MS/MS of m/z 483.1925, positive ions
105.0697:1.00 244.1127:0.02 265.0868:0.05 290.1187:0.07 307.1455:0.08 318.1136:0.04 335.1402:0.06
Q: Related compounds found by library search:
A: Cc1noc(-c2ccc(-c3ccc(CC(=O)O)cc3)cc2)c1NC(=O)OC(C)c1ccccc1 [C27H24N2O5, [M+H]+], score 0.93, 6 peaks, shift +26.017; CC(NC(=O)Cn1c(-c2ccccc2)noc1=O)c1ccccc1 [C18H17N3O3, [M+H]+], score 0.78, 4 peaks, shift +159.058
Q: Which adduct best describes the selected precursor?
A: [M+H]+
Q: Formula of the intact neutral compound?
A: C29H26N2O5
Q: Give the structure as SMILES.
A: Cc1noc(-c2ccc(-c3ccc(C4(C(=O)O)CC4)cc3)cc2)c1NC(=O)OC(C)c1ccccc1
Q: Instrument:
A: Orbitrap ID-X
Q: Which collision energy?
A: 30% (normalized)
